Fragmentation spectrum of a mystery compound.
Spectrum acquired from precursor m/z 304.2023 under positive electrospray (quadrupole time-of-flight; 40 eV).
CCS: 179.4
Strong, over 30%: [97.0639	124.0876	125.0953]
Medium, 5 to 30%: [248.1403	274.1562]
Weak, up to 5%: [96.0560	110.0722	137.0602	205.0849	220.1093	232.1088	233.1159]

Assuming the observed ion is [M+H]+, M is 304.2023 - 1.0073 = 303.1950 Da.
Searched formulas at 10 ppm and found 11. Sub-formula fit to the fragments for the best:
C10H25N9S -1.1 ppm, 100%
C17H25N3O2 +1.1 ppm, 100%
C14H26FN3O3 -2.6 ppm, 97%
C12H26ClN7 +4.0 ppm, 100%
C16H30ClNO2 -4.9 ppm, 99%
Fragment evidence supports C17H25N3O2 and C10H25N9S equally; accepted formula C17H25N3O2 at +1.1 ppm with RDBE 7.
What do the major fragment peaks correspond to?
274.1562 C15H20N3O2+, loss of C2H6
248.1403 C13H18N3O2+, loss of butene (C4H8)
233.1159 C12H15N3O2+, loss of C5H11
232.1088 C12H14N3O2+, loss of C5H12
220.1093 C11H14N3O2+, loss of C6H12
124.0876 C6H10N3+, loss of C11H16O2
97.0639 C6H9O+, loss of C11H17N3O
Bond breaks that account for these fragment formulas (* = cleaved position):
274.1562 *n1c(C)nnc1COc1ccc(OC)cc1C(C)(C)C
248.1403 *c1cc(OC)ccc1OCc1nnc(C)n1CC
220.1093 *c1cc(OC)ccc1OCc1nnc(C)n1*
124.0876 *Cc1nnc(C)n1CC
So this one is 3-[(2-tert-butyl-4-methoxyphenoxy)methyl]-4-ethyl-5-methyl-4H-1,2,4-triazole, C17H25N3O2, with SMILES CCn1c(C)nnc1COc1ccc(OC)cc1C(C)(C)C.
